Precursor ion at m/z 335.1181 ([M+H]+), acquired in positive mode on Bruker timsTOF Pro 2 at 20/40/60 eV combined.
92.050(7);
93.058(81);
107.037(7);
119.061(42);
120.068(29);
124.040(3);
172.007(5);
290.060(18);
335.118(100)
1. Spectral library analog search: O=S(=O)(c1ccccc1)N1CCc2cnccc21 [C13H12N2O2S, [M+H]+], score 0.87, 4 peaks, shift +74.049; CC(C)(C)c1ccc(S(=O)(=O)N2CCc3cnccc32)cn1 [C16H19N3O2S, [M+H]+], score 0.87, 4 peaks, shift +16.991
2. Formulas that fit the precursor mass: C13H25Cl2FO4 (-1.7 ppm), C15H18N4O3S (+2.6 ppm), C15H21ClF2N2S (+7.8 ppm); 79 CHNOPSFCl formulas within 10 ppm
3. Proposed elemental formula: C15H18N4O3S
4. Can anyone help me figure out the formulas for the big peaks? 290.060 C13H12N3O3S+; 172.007 C6H6NO3S+; 120.068 C7H8N2+; 119.061 C7H7N2+; 93.058 C6H7N+; 92.050 C6H6N+
5. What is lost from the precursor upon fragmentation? C2H7N (dimethylamine or ethylamine) to 290.060
6. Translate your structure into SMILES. CN(C)C(=O)c1cc(S(=O)(=O)N2CCc3ccncc32)cn1C
